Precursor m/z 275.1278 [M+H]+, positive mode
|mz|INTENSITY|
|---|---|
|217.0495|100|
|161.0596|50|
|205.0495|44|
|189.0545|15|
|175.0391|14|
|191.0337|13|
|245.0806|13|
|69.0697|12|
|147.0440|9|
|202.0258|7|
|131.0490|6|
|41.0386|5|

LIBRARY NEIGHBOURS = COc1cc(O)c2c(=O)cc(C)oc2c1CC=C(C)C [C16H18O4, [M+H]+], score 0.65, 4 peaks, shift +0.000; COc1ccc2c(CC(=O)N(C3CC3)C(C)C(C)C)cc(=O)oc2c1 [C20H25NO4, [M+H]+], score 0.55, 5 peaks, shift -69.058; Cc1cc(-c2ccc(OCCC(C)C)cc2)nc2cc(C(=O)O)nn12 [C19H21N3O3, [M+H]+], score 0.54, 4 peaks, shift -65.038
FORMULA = C16H18O4
PRECURSOR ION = C16H19O4+
CLASS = Coumarins and derivatives
NP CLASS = Shikimates and Phenylpropanoids; Coumarins; Simple coumarins
NAME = Toddaculin
SMILES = COc1cc2oc(=O)ccc2c(OC)c1CC=C(C)C
MAIN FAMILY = Rutaceae
INSTRUMENT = Orbitrap ID-X
COLLISION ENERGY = NCE 60
